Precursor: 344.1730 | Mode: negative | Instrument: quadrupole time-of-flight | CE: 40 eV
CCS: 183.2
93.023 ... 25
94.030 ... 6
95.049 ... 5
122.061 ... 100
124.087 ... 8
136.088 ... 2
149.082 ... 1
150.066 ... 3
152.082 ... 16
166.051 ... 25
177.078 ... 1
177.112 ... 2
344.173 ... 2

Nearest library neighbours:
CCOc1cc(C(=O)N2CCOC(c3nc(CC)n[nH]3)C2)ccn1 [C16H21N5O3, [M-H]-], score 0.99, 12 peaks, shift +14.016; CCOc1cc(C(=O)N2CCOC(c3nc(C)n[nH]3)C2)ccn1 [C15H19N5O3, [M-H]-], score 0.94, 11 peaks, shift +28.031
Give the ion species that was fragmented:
[M-H]-
Best-fit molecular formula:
C17H23N5O3
What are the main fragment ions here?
152.082 C7H10N3O-; 150.066 C7H8N3O-; 124.087 C6H10N3-; 122.061 C7H8NO-; 94.030 C5H4NO-
Output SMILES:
CCCc1n[nH]c(C2CN(C(=O)c3ccnc(OCC)c3)CCO2)n1
